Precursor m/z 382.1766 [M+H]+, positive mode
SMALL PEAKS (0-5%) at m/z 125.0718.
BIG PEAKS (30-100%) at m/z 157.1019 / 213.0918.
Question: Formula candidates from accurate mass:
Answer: C13H25ClFN7O3 (+0.5 ppm), C21H23N3O4 (+1.2 ppm), C17H25FN5O2P (-9.6 ppm); 79 CHNOPSFCl formulas within 10 ppm
Question: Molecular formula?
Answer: C21H23N3O4
Question: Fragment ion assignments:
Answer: 213.0918 C14H13O2+, 157.1019 C12H13+, 125.0718 C6H9N2O+
Question: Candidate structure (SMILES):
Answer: CC(C)c1cccc(-c2ccc(C(=O)N3CCCC4(C3)NC(=O)NC4=O)o2)c1
Question: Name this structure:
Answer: 7-{5-[3-(propan-2-yl)phenyl]furan-2-carbonyl}-1,3,7-triazaspiro[4.5]decane-2,4-dione
Question: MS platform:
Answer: Bruker timsTOF Pro 2
Question: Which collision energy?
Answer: 40 eV
Question: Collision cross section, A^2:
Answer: 197.9
